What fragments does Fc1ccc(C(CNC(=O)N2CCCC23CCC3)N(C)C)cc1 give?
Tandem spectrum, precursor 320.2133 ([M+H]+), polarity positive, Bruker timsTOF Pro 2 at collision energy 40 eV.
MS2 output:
data <- data.frame(mz = c(67.0548, 81.0705, 91.0548, 93.0702, 95.0859, 96.0831, 109.0653, 110.0968, 112.1127, 138.0916, 146.0403, 164.0512),
  relInt = c(11, 6, 2, 12, 100, 24, 5, 16, 4, 71, 23, 27))
Collision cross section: 179.9
